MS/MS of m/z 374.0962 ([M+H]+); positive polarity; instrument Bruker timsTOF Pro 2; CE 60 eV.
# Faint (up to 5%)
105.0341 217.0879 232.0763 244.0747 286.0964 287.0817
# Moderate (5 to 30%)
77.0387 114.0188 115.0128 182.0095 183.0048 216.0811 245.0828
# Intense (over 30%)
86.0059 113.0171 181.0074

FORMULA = C21H15N3O2S
GROUPS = amide; thioether; benzene ring; pyrimidine; alkyne
SMILES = O=C(Nc1ccccc1C#Cc1ccccc1)c1cnc2n(c1=O)CCS2
NAME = 5-oxo-N-[2-(2-phenylethynyl)phenyl]-2H,3H,5H-[1,3]thiazolo[3,2-a]pyrimidine-6-carboxamide
